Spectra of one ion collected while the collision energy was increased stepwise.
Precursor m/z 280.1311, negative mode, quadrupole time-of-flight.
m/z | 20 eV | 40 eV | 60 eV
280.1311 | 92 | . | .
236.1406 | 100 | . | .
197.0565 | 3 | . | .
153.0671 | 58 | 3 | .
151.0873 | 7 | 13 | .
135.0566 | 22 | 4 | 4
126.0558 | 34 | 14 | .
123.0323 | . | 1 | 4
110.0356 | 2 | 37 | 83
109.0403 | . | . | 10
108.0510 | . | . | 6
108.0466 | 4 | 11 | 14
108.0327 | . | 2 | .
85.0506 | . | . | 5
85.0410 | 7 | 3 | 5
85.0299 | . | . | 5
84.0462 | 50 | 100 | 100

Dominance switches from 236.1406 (C12H18N3O2-) to 84.0462 (C4H6NO-) across the collision energy range.
1. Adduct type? [M-H]-
2. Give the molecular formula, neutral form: C13H19N3O4
3. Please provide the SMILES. CC(NC(=O)C1(C(=O)O)CC1)c1nc(C(C)(C)C)no1
